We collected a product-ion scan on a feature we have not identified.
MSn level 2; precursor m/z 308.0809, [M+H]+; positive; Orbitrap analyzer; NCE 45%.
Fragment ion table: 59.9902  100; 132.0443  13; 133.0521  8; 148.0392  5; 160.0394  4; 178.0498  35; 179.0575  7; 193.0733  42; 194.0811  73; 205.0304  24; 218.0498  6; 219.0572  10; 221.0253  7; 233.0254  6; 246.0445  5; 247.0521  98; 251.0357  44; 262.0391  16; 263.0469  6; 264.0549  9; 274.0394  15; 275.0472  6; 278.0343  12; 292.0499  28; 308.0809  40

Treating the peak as [M+H]+ leaves a neutral of 308.0809 - 1.0073 = 307.0736 Da.
Mass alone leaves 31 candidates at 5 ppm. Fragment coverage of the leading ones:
C11H15ClFN3O4 +0.4 ppm, 69%
C12H13N5O3S -0.9 ppm, 100%
C10H15FN3O5P +0.9 ppm, 76%
The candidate C12H13N5O3S wins on explained fragment intensity; error -0.9 ppm, RDBE 9.
Going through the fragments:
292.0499 C11H10N5O3S+, loss of CH4
278.0343 C10H8N5O3S+, loss of C2H6
274.0394 C11H8N5O2S+, loss of CH6O
262.0391 C10H8N5O2S+, loss of C2H6O
219.0572 C9H9N5S+, loss of C3H5O3
With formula C12H13N5O3S, the structure that explains the spectrum is COc1cc(-c2nnc3sc(N)nn23)cc(OC)c1OC.
